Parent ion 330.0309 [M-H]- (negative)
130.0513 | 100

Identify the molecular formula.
C14H15Cl2NO4
Structure, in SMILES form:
O=C(O)C1CN(C(=O)CCc2ccc(Cl)cc2Cl)CCO1
Instrument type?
Bruker timsTOF Pro 2
CE:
40 eV
Collision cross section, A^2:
171.4
